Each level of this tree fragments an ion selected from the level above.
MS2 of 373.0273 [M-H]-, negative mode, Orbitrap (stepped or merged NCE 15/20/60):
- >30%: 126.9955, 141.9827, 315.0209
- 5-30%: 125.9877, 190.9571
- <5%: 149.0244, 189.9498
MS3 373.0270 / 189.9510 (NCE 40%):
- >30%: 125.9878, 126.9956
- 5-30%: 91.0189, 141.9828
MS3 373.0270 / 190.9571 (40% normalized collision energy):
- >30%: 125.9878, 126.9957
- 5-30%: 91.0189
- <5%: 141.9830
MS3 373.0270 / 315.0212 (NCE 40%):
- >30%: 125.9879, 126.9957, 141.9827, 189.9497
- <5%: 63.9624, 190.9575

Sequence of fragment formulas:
C14H14ClN2O6S-, minus C8H10N2O3 gives C6H4ClO3S-
C14H14ClN2O6S-, minus C2H2O2 gives C12H12ClN2O4S-
Empirical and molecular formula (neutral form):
C14H15ClN2O6S
Which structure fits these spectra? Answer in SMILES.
CCc1onc(C)c1NS(=O)(=O)c1ccc(OCC(=O)O)c(Cl)c1
